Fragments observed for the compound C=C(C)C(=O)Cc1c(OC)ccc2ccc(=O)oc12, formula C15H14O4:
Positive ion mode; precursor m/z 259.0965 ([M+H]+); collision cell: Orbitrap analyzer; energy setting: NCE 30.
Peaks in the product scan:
- big peaks: 189.0545 [C11H9O3+]
- mid-size peaks: 131.0488 [C9H7O+], 231.1019 [C14H15O3+], 241.0862 [C15H13O3+]
- small peaks: 159.0439 [C10H7O2+], 161.0597 [C10H9O2+], 203.0703 [C12H11O3+], 226.0625 [C14H10O3+]
